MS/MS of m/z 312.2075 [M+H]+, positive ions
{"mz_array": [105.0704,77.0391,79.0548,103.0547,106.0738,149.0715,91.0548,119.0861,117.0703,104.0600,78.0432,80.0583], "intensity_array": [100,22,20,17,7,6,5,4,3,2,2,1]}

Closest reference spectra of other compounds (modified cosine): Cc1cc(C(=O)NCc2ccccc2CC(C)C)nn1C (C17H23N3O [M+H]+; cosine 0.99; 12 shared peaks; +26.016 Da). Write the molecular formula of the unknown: C19H25N3O. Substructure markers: 91.0548 = benzyl/tropylium; 77.0391 = phenyl. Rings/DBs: 9. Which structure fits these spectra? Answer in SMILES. CC(C)Cc1ccccc1CNC(=O)c1cc(C2CC2)n(C)n1. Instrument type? Bruker timsTOF Pro 2. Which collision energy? 60 eV. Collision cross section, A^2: 182.4.
